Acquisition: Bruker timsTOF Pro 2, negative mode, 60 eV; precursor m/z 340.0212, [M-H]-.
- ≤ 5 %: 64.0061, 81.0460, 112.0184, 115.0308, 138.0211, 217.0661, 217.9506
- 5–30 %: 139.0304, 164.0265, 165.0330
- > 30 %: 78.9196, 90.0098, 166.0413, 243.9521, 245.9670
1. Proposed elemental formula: C15H12BrN5
2. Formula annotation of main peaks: 245.9670 C10H5BrN3-, 166.0413 C10H4N3-, 78.9196 Br-
3. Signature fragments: 78.9196 = bromide
4. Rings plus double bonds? 12
5. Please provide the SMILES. Cn1cc(CNc2c(C#N)cnc3c(Br)cccc23)cn1
